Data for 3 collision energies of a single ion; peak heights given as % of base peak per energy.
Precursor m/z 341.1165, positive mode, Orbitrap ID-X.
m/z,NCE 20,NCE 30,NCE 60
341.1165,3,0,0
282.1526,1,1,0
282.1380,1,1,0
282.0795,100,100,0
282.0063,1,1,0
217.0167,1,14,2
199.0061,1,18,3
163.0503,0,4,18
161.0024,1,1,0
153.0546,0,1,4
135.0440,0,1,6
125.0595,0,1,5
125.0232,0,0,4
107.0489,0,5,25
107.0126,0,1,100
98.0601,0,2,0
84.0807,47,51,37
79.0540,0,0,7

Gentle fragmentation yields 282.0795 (C13H16NO4S+) as the main ion, while stronger fragmentation makes 107.0126 (C6H3O2+) the main ion.
{"adduct": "[M+H]+", "formula": "C15H20N2O5S", "smiles": "CNC(=O)C1CCCCN1S(=O)(=O)c1cccc2c1OCCO2"}
